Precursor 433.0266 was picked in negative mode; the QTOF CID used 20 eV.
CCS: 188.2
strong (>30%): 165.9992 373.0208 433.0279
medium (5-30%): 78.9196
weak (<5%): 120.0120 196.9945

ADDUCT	[M-H]-
NEUTRAL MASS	434.0333
FORMULA	C16H23BrN2O3S2
PRECURSOR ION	C16H22BrN2O3S2-
SMILES	CC(C)(C(=O)NCCS(=O)(=O)N1CCSCC1)c1cccc(Br)c1
